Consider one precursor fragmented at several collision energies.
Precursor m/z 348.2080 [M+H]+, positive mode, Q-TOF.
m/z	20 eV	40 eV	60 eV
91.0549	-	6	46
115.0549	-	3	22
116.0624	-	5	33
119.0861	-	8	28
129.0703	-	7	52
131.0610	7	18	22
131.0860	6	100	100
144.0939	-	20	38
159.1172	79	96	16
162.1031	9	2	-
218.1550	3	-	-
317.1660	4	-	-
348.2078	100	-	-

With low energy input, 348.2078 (C22H26N3O+) is the prominent product ion; with high energy input, 131.0860 (C10H11+) is.
{"formula": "C22H25N3O", "smiles": "Cc1cc(C)cc(C2(C(=O)N(C)Cc3nc4ccccc4[nH]3)CCC2)c1"}
